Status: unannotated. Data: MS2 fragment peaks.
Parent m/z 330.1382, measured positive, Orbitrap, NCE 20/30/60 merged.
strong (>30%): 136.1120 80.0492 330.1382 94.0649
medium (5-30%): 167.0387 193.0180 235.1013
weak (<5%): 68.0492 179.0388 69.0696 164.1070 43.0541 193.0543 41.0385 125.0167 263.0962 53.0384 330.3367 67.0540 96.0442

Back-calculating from [M+H]+, 330.1382 - 1.0073 yields a neutral mass of 329.1309 Da.
Only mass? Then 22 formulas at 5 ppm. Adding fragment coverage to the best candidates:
C16H19N5OS -0.3 ppm, 100%
C15H21ClFN3O2 +0.9 ppm, 100%
C14H21FN3O3P +1.4 ppm, 100%
C13H20FN5O2S -3.8 ppm, 100%
Candidate C16H19N5OS preferred (-0.3 ppm, RDBE 10); candidates such as C15H21ClFN3O2 achieve the same coverage only with more heteroatom kinds.
Identify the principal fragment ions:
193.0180 C7H5N4OS+, loss of C9H15N
167.0387 C6H7N4S+, loss of C10H13NO
136.1120 C9H14N+, loss of C7H6N4OS
94.0649 C6H8N+, loss of C10H12N4OS
80.0492 C5H6N+, loss of C11H14N4OS
Assign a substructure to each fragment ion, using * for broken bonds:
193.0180 *C(=O)Nc1n[nH]c(-c2cccs2)n1
167.0387 *Nc1n[nH]c(-c2cccs2)n1
136.1120 *C(CC(C)C)n1cccc1
94.0649 *CC(*)n1cccc1
The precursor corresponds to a C16H19N5OS species with structure CC(C)CC(C(=O)Nc1n[nH]c(-c2cccs2)n1)n1cccc1.
